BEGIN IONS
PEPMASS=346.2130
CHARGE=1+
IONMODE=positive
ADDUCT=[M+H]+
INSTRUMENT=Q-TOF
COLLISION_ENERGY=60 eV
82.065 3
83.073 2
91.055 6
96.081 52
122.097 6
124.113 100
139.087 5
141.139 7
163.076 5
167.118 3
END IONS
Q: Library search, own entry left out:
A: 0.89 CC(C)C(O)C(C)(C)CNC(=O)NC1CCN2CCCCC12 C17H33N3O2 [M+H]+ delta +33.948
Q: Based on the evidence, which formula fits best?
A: C19H27N3O3
Q: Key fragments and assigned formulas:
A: 141.139 C8H17N2+, 124.113 C8H14N+, 96.081 C6H10N+
Q: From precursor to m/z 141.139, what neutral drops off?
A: C11H11NO3
Q: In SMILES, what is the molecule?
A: O=C(NCCc1ccc2c(c1)OCCO2)NC1CCN2CCCCC12
